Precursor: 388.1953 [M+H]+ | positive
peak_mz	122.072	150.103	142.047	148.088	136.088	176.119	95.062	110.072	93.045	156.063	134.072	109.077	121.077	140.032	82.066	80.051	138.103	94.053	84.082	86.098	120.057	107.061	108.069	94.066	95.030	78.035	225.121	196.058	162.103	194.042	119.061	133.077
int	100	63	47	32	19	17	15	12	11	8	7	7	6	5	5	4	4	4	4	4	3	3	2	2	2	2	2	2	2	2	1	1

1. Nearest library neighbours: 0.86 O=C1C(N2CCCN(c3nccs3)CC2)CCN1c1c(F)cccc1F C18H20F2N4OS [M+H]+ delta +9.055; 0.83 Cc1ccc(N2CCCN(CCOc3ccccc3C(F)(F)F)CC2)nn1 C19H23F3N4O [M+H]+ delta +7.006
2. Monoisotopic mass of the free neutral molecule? 387.1871
3. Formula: C20H23F2N5O
4. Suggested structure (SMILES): Cc1ccc(N2CCCN(C3CCN(c4c(F)cccc4F)C3=O)CC2)nn1
5. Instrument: Bruker timsTOF Pro 2
6. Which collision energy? 60 eV
7. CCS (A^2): 186.4
